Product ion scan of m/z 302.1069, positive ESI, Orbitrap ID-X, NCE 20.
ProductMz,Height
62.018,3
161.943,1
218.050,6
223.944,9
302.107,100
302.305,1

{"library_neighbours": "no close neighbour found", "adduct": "[M+H]+", "formula": "C14H15N5OS", "fragments": "218.050 C9H8N5S+", "smiles": "CC(C)CC(=O)Nc1cccc(-c2nn3cnnc3s2)c1"}
